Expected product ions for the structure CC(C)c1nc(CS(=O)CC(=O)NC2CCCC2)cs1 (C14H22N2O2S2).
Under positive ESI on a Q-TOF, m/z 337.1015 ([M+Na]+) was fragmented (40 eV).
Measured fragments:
197.0480:999 106.0628:99 149.0817:86 108.0411:50 199.0426:30 198.0468:26 121.0780:25
CCS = 181.1
